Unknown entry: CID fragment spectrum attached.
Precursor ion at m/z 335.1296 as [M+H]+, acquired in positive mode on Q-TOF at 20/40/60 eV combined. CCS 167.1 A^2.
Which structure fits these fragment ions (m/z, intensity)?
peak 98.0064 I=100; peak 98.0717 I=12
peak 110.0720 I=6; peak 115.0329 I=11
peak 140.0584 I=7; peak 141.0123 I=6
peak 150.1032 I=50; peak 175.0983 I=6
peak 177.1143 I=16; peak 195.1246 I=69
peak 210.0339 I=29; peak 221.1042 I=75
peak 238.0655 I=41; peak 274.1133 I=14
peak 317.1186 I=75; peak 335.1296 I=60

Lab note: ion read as [M+H]+, so M = 335.1296 - 1.0073 = 334.1223 Da.
The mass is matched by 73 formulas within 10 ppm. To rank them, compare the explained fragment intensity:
C14H18N6O2S +3.4 ppm, 100%
C11H19FN6O3S 0.0 ppm, 83%
C12H23N4O3PS -1.6 ppm, 83%
On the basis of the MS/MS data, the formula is C14H18N6O2S (+3.4 ppm; 9 rings and double bonds).
The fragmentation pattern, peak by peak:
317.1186 C14H17N6OS+, loss of water (H2O)
221.1042 C10H13N4O2+, loss of C4H6N2S
195.1246 C9H15N4O+, loss of C5H4N2OS
150.1032 C8H12N3+, loss of C6H7N3O2S
98.0064 C4H4NS+, loss of C10H15N5O2
Fragments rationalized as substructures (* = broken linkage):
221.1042 *C(=O)NC1CCCN(c2ccn(C)n2)C1=O
195.1246 *NC1CCCN(c2ccn(C)n2)C1=O
98.0064 *Cc1nccs1
Everything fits Cn1ccc(N2CCCC(NC(=O)NCc3nccs3)C2=O)n1, a C14H18N6O2S molecule.
